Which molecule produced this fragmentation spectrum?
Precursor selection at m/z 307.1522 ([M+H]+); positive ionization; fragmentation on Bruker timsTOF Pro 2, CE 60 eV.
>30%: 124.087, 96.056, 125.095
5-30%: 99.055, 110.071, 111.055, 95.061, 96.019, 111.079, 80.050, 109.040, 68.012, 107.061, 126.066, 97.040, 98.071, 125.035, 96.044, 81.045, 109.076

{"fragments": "124.087 C6H10N3+; 99.055 C4H7N2O+; 96.056 C4H6N3+", "formula": "C13H18N6O3", "rdbe": "8", "smiles": "CCn1nncc1C(=O)NC1COCC1Oc1cnn(C)c1"}
